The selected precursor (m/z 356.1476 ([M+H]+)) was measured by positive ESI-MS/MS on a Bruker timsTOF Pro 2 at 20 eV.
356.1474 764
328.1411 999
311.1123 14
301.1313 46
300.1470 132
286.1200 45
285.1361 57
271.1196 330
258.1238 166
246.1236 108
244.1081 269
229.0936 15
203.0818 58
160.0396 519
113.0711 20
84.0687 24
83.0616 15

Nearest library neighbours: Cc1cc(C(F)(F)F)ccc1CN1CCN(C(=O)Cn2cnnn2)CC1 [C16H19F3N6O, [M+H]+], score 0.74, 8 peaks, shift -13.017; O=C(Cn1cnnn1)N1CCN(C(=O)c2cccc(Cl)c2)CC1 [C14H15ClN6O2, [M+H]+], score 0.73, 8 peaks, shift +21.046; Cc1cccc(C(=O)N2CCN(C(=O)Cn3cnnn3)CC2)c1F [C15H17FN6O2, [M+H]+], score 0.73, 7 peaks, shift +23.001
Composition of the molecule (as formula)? C16H17N7O3
Precursor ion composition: C16H18N7O3+
Structural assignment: n1cn(CC(=O)N2CCN(C(=O)c3cc4nc(C)ccc4o3)CC2)nn1
